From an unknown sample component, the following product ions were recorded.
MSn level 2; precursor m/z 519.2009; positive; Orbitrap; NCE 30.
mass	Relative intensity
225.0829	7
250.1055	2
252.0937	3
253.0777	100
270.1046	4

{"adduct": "[M+H]+", "formula": "C26H26F4N4O3", "smiles": "NC(=O)C(CC1CC1)C(CCC(F)(F)F)C(=O)NC1N=C(c2ccccc2)c2cccc(F)c2NC1=O"}
